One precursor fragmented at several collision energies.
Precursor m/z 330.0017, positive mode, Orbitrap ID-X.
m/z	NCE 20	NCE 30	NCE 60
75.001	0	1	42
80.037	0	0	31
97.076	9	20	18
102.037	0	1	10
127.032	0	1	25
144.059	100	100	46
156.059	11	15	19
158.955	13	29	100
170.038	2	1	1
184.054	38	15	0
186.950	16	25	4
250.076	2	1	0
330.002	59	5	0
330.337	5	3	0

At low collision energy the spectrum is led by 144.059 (C5H10N3S+); at high energy, 158.955 (C4H4BrN2+) takes over.
{"adduct": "[M+H]+", "fragments": "186.950 C5H4BrN2O+, 184.054 C7H10N3OS+, 158.955 C4H4BrN2+, 156.059 C6H10N3S+, 144.059 C5H10N3S+, 127.032 C5H7N2S+, 80.037 C4H4N2+", "formula": "C10H12BrN5OS", "smiles": "CC(C)c1nnc(NC(=O)Cn2cc(Br)cn2)s1"}
